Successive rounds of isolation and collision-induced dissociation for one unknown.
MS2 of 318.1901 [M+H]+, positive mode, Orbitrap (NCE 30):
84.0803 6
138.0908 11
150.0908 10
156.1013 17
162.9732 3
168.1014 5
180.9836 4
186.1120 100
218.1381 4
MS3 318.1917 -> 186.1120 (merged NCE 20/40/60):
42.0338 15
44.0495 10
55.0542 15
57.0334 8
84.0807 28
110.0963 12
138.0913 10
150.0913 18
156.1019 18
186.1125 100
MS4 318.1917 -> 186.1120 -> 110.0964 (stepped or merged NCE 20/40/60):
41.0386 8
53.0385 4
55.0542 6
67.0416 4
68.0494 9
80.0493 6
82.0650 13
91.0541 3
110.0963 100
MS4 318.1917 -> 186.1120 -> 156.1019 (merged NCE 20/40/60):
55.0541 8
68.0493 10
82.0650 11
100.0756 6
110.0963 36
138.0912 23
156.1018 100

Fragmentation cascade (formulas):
C15H28NO6+ -(C6H12O3)-> C9H16NO3+ -(C2H4O3)-> C7H12N+
C15H28NO6+ -(C6H12O3)-> C9H16NO3+ -(CH2O)-> C8H14NO2+
1. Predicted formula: C15H27NO6
2. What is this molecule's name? Monomethyl auristatin E intermediate-2
3. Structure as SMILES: COCOC(C(C)C(=O)O)C1CCCN1C(=O)OC(C)(C)C
